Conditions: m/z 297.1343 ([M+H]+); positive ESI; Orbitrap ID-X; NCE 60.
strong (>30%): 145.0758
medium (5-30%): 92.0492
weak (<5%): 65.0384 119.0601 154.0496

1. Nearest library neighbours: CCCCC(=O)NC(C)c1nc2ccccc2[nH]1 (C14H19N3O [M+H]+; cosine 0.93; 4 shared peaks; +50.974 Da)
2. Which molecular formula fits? C16H16N4O2
3. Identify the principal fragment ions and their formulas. 145.0758 C9H9N2+, 119.0601 C7H7N2+, 92.0492 C6H6N+
4. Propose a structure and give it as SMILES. CC(NC(=O)c1cc(C2CC2)on1)c1nc2ccccc2[nH]1
